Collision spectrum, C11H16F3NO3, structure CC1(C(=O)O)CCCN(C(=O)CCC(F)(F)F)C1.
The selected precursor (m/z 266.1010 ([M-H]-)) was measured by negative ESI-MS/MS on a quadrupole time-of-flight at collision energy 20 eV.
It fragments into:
142.087/1.00 C7H12NO2-
266.101/0.61 C11H15F3NO3-
202.104/0.08 C10H14F2NO-
182.099/0.07 C10H13FNO-
162.092/0.03 C10H12NO-
